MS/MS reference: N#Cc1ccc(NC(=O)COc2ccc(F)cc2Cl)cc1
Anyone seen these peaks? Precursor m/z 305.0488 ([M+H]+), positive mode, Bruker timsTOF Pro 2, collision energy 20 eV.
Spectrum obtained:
- dominant (> 30 %): 159.0012 [C7H5ClFO+]	160.0633 [C9H8N2O+]
- intermediate (5–30 %): 131.0610	117.0580	159.0563	305.0485 [C15H11ClFN2O2+]	119.0609
CCS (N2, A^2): 172.5
